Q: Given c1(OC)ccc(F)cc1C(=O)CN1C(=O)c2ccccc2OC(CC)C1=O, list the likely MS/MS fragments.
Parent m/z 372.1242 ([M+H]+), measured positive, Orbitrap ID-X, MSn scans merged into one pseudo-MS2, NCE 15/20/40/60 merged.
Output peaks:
372.1241:88 344.1291:161 234.0926:215 224.1082:999 206.0976:285 194.0613:109 191.0741:174 167.0867:864 166.0663:140 139.0553:483 121.0280:171 115.0538:265 109.0448:569 91.0539:84 83.0291:146 70.0650:141
